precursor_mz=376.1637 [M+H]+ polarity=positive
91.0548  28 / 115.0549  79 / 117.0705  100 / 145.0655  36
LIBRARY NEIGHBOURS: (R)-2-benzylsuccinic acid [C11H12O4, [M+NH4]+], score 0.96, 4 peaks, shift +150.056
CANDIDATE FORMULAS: C20H20F3N3O (+1.5 ppm), C14H30FNO5S2 (+3.9 ppm), C15H31Cl2NO5 (-4.0 ppm), C13H23FN7O3P (-5.3 ppm), C12H22ClN9O3 (+8.0 ppm); 83 CHNOPSFCl formulas within 10 ppm
FORMULA: C20H20F3N3O
SMILES: FC(F)(F)c1ccc(N2CCN(C(=O)c3cccc4c3CCC4)CC2)nc1
NAME: 1-(2,3-dihydro-1H-indene-4-carbonyl)-4-[5-(trifluoromethyl)pyridin-2-yl]piperazine
INSTRUMENT: Bruker timsTOF Pro 2
COLLISION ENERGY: 60 eV
CCS: 183.3
